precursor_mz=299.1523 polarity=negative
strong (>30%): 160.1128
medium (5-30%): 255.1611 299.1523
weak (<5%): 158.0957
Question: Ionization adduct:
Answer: [M-H]-
Question: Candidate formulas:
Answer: C14H25N2O3P (-2.3 ppm), C16H20N4O2 (+3.2 ppm), C12H25FO7 (+3.8 ppm), C12H26ClFN2O3 (-6.7 ppm), C13H21F5N2 (-9.7 ppm); 25 CHNOPSFCl formulas within 10 ppm
Question: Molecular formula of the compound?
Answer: C16H20N4O2
Question: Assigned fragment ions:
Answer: 255.1611 C15H19N4-; 160.1128 C11H14N-
Question: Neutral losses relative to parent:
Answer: CO2 (carbon dioxide) to 255.1611
Question: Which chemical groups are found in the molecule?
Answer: carboxylic acid; aniline nitrogen; benzene ring
Question: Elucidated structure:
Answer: CC1CCCN(Cc2cn(CC(=O)O)nn2)c2ccccc21
Question: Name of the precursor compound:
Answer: 2-{4-[(5-methyl-2,3,4,5-tetrahydro-1H-1-benzazepin-1-yl)methyl]-1H-1,2,3-triazol-1-yl}acetic acid
Question: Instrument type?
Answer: Bruker timsTOF Pro 2
Question: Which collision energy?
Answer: 20 eV
Question: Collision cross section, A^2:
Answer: 179.4
